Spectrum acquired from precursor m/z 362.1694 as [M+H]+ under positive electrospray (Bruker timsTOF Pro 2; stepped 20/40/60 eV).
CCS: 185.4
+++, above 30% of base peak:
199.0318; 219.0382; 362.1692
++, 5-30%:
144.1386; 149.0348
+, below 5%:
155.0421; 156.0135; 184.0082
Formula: C16H22F3N3O3
Fragments: 219.0382 C8H6F3N2O2+, 199.0318 C8H5F2N2O2+, 149.0348 C7H5N2O2+, 144.1386 C8H18NO+
Rdbe: 6
Smiles: COc1cc(C(F)(F)F)ncc1NC(=O)N1CCOCC1CC(C)C
